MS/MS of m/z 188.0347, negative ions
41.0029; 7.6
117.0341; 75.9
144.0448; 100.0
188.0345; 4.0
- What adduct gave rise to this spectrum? [M-H]-
- MolecularFormula: C10H7NO3
- formula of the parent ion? C10H6NO3-
- What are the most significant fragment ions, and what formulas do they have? 144.0448 C9H6NO-
- Enter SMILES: O=C(O)c1ocnc1-c1ccccc1
- MS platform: Orbitrap ID-X
- Collision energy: stepped or merged NCE 15/20/60
